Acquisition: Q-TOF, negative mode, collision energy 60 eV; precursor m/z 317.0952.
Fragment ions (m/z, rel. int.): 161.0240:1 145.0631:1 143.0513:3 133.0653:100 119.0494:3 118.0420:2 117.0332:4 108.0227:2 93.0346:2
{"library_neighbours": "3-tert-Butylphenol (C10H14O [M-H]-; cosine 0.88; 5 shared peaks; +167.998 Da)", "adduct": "[M-H]-", "candidate_formulas": "C13H20Cl2N4O (+3.3 ppm), C16H18N2O3S (-4.2 ppm), C12H19F4O3P (+5.3 ppm), C17H16F2N2S (+7.1 ppm), C13H25ClF2S2 (-9.3 ppm); 69 CHNOPSFCl formulas within 10 ppm", "formula": "C16H18N2O3S", "fragments": "133.0653 C9H9O-, 119.0494 C8H7O-, 117.0332 C8H5O-", "smiles": "COc1ccc(C2(C(=O)NCc3nccs3)CC(O)C2)cc1"}
